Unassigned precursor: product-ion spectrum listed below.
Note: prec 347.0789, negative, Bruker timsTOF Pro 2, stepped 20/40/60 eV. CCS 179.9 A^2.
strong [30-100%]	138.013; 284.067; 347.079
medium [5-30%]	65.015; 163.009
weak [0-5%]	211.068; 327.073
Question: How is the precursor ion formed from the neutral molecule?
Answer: [M-H]-
Question: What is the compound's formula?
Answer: C16H14F2N4OS
Question: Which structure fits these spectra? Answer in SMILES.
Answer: C1CCC1(NC(=O)Nc1snc(C)c1C#N)c1c(F)cccc1F
